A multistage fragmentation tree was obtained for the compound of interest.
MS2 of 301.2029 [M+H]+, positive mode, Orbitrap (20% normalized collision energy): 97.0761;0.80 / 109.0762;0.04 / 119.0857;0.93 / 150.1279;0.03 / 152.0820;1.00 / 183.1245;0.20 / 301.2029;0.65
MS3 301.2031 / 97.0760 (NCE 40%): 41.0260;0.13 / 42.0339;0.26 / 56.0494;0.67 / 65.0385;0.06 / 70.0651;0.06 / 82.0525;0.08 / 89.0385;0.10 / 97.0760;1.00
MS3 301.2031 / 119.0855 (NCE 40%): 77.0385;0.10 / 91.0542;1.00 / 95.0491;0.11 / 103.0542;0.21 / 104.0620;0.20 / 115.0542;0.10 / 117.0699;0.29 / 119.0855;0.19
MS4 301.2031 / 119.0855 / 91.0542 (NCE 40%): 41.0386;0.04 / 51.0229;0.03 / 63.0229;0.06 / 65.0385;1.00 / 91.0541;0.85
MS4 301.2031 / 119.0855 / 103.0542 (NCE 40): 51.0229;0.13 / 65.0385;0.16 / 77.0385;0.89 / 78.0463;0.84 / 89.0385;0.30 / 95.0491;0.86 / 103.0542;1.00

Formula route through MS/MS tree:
C17H25N4O+, minus C12H16N2O gives C5H9N2+
C17H25N4O+, minus C8H14N4O gives C9H11+, minus C2H4 gives C7H7+
C17H25N4O+, minus C8H14N4O gives C9H11+, minus CH4 gives C8H7+
{"formula": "C17H24N4O", "smiles": "Cc1ccc(C(C)N(C)C(=O)NCc2cc(C)nn2C)cc1"}
